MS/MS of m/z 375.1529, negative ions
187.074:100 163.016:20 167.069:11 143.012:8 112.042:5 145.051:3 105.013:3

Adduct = [M+HCOO]-
Neutral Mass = 330.1555
Formula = C16H21F3N2O2
Smiles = CCC(=O)NCC(=O)NCC(C)(C)c1cccc(C(F)(F)F)c1
Instrument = Bruker timsTOF Pro 2
Collision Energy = 60 eV
Ccs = 184.5
